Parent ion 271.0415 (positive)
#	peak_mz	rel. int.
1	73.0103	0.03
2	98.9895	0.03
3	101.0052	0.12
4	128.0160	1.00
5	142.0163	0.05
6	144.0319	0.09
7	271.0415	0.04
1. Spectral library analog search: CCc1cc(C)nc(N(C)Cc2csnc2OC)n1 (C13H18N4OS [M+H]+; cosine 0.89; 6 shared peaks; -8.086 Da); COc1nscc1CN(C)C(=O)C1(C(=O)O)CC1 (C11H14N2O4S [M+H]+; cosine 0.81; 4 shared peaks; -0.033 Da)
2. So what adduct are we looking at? [M+H]+
3. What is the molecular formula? C10H11ClN4OS
4. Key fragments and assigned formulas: 144.0319 C5H7ClN3+; 142.0163 C5H5ClN3+; 128.0160 C5H6NOS+
5. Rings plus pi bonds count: 7
6. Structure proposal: COc1nscc1CN(C)c1ncncc1Cl
7. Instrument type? Orbitrap ID-X
8. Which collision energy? 30% (normalized)
